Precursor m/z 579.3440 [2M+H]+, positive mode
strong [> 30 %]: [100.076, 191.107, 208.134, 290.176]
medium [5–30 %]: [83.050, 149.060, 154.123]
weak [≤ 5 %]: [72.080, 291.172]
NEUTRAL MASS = 289.1678
FORMULA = C17H23NO3
FRAGMENTS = 290.176 C17H24NO3+, 191.107 C12H15O2+, 100.076 C5H10NO+
SMILES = C(=O)(NCC(C)(C)c1ccc2c(c1)OCCO2)C1CC1C
NAME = N-[2-(2,3-dihydro-1,4-benzodioxin-6-yl)-2-methylpropyl]-2-methylcyclopropane-1-carboxamide
INSTRUMENT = Bruker timsTOF Pro 2
COLLISION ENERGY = 40 eV
CCS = 240.9
